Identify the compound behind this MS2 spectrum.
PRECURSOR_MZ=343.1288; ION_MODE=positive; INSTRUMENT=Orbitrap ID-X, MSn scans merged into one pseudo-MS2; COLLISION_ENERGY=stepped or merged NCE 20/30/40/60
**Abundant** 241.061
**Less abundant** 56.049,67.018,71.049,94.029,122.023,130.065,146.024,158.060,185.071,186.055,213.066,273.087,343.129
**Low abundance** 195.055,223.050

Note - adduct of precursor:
[M+H]+
Ion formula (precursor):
C18H19N2O5+
Annotated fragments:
273.087 C14H13N2O4+, 241.061 C13H9N2O3+, 213.066 C12H9N2O2+, 158.060 C10H8NO+, 146.024 C8H4NO2+, 130.065 C9H8N+, 122.023 C6H4NO2+, 94.029 C5H4NO+
The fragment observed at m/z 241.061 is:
C13H9N2O3+
The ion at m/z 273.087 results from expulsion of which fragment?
C4H6O
Molecular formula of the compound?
C18H18N2O5
DBE:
11
List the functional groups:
ester; amide; methoxy; benzene ring; pyridine
Canonical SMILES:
COC(=O)c1ccccc1NC(=O)c1ccnc(OC2CCOC2)c1
